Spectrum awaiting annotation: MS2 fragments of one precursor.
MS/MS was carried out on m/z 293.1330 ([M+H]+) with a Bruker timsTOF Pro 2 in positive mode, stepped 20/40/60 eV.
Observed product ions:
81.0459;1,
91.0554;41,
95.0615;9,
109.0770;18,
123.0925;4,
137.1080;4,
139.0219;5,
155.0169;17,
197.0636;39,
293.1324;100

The [M+H]+ assignment implies a neutral mass of 293.1330 - 1.0073 = 292.1257 Da.
Mass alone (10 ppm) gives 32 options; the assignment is C15H20N2O2S, error +4.0 ppm, RDBE 7.
Subformula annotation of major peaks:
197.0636 C10H13O2S+, loss of C5H8N2
155.0169 C7H7O2S+, loss of C8H14N2
139.0219 C7H7OS+, loss of C8H14N2O
137.1080 C8H13N2+, loss of C7H8O2S
109.0770 C6H9N2+, loss of C9H12O2S
95.0615 C5H7N2+, loss of C10H14O2S
91.0554 C7H7+, loss of C8H14N2O2S
The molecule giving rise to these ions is c1cc(S(=O)(=O)CCCn2ccnc2CC)ccc1C (C15H20N2O2S).
